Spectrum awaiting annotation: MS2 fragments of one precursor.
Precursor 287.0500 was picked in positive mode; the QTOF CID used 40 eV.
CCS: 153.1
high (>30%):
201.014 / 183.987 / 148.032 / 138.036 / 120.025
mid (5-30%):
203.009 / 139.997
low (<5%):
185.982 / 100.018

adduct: [M+H]+
formula: C11H11FN2O4S
name: (3R)-3-(2-cyano-3-fluorobenzenesulfonamido)butanoic acid
smiles: C(#N)c1c(F)cccc1S(=O)(=O)NC(C)CC(=O)O
